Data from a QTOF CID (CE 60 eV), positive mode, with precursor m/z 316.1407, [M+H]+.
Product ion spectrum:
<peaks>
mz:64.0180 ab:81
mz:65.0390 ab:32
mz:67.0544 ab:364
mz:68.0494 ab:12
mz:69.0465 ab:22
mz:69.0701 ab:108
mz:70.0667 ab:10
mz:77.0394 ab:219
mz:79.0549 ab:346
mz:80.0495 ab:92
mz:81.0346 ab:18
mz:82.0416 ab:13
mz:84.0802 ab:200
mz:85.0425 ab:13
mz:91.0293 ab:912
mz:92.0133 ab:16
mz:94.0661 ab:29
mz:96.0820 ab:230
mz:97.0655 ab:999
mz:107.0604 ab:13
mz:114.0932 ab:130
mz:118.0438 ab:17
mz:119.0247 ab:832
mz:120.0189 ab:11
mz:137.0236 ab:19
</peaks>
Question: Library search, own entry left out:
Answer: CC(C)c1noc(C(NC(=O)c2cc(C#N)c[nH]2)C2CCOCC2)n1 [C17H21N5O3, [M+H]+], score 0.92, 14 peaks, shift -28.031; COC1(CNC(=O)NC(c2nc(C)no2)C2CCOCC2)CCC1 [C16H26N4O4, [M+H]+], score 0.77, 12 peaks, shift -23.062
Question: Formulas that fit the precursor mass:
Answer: C15H17N5O3 (+0.9 ppm), C12H24ClF2N3S (-4.2 ppm), C13H22N3O4P (-4.3 ppm), C9H19F2N5O5 (-6.4 ppm), C13H14FN9 (-7.0 ppm); 35 CHNOPSFCl formulas within 10 ppm
Question: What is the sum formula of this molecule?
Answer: C15H17N5O3
Question: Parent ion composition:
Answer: C15H18N5O3+
Question: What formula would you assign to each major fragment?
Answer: 119.0247 C6H3N2O+; 97.0655 C6H9O+; 96.0820 C6H10N+; 91.0293 C5H3N2+; 84.0802 C5H10N+; 79.0549 C6H7+; 77.0394 C6H5+; 67.0544 C5H7+
Question: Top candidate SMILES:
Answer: Cc1noc(C(NC(=O)c2cc(C#N)c[nH]2)C2CCOCC2)n1
